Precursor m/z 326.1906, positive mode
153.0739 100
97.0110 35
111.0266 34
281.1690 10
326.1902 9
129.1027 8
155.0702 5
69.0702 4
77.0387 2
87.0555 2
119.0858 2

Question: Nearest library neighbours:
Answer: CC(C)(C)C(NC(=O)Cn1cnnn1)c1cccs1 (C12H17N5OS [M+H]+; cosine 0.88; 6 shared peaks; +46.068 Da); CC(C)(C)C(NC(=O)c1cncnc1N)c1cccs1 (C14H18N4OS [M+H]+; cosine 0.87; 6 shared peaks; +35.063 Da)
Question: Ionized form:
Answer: [M+H]+
Question: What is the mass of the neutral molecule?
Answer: 325.1824
Question: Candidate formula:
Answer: C16H27N3O2S
Question: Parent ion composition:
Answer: C16H28N3O2S+
Question: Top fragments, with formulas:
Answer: 281.1690 C15H25N2OS+; 155.0702 C6H9N3O2+; 153.0739 C9H13S+; 129.1027 C6H13N2O+; 97.0110 C5H5S+; 69.0702 C5H9+
Question: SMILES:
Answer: CC(C)N(CC(N)=O)CC(=O)NC(c1cccs1)C(C)(C)C
Question: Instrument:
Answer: Bruker timsTOF Pro 2
Question: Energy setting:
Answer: stepped 20/40/60 eV
Question: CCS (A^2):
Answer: 181.0
